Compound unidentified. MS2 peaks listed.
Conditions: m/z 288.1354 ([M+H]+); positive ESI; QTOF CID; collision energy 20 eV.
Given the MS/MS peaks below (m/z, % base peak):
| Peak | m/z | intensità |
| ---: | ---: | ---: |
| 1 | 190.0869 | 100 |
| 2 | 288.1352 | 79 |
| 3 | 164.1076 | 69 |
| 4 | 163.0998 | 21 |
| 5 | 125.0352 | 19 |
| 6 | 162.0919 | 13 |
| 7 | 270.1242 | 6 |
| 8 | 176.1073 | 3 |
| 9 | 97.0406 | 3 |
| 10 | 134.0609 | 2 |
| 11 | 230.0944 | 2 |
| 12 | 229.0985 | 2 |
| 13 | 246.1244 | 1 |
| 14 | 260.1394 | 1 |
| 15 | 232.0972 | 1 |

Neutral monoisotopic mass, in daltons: 287.1270
Precursor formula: C15H18N3O3+
What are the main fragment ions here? 270.1242 C15H16N3O2+; 190.0869 C11H12NO2+; 164.1076 C10H14NO+; 163.0998 C10H13NO+; 162.0919 C10H12NO+; 125.0352 C5H5N2O2+
Assignment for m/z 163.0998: C10H13NO+
What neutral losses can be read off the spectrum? H2O (water) to 270.1242
Give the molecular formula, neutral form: C15H17N3O3
Ring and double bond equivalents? 9
Key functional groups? amide; benzene ring
Tentative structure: Cc1ccc2c(c1)N(C(=O)Cc1nnc(C)o1)CC(C)O2
What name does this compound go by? 1-(2,6-dimethyl-3,4-dihydro-2H-1,4-benzoxazin-4-yl)-2-(5-methyl-1,3,4-oxadiazol-2-yl)ethan-1-one
